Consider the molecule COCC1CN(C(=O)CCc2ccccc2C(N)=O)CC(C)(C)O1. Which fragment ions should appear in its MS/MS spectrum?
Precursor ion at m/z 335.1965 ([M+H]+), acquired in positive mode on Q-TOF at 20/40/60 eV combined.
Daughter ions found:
(335.1971,16%) | (318.1708,100%) | (290.1760,16%) | (176.0714,8%) | (160.1340,15%) | (159.0447,17%) | (148.0762,7%) | (142.1235,2%) | (133.0655,5%) | (131.0498,41%) | (130.0655,7%) | (128.1077,2%) | (115.0549,2%) | (105.0707,2%) | (103.0547,29%) | (91.0549,2%) | (84.0816,5%) | (77.0396,5%)
CCS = 180.9
